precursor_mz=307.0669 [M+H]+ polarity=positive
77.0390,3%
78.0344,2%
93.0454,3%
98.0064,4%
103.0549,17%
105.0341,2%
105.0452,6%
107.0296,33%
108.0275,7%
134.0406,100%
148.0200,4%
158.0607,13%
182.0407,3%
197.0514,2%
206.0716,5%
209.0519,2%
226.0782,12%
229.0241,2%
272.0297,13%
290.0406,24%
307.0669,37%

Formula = C13H11FN4O2S
Fragments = 290.0406 C13H9FN3O2S+; 272.0297 C13H7FN3OS+; 226.0782 C13H9FN3+; 134.0406 C8H5FN+; 107.0296 C7H4F+
Diagnostic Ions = 77.0390 = phenyl
Smiles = N#Cc1ccc(CNc2ncccc2S(N)(=O)=O)c(F)c1
Instrument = Bruker timsTOF Pro 2
Collision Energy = stepped 20/40/60 eV
Ccs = 170.3
